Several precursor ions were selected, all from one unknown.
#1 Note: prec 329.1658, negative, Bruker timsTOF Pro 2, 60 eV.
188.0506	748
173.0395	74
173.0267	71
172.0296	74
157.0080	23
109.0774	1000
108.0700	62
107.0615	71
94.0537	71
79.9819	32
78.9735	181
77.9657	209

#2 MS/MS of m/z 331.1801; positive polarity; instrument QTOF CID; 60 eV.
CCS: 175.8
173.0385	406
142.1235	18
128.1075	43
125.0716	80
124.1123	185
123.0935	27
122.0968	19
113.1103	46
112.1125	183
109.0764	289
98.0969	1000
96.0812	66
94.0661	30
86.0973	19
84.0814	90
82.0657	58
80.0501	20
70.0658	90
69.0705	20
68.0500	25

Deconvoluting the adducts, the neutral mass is 330.1731 from 329.1658 as [M-H]-; 330.1728 from 331.1801 as [M+H]+.
- Which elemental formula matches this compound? C14H26N4O3S
- Top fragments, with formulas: from the [M-H]- precursor, 172.0296 C6H8N2O2S-; 109.0774 C6H9N2-; 107.0615 C6H7N2-; 78.9735 HNO2S-; 77.9657 NO2S-
- What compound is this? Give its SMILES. Cc1nn(C)c(C)c1S(=O)(=O)NCC(O)CN1CCCCC1
